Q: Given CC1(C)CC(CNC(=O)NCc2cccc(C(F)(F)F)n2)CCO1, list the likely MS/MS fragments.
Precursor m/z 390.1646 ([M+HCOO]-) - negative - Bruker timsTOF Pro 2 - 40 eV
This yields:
(68.9966,6), (146.0206,34), (146.0256,7), (155.0412,100), (175.0467,36), (175.0502,70), (201.0268,18), (201.0316,21), (344.1530,9), (344.1582,15)
